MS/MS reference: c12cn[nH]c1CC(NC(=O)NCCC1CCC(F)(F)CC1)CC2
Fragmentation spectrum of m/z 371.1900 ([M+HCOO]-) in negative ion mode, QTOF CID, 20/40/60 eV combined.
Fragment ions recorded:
```text
119.0609;31 "C7H7N2-"
185.1095;12 "C9H14FN2O-"
205.1153;27 "C9H15F2N2O-"
325.1843;100 "C16H23F2N4O-"
371.1902;27
```
Collision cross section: 190.5
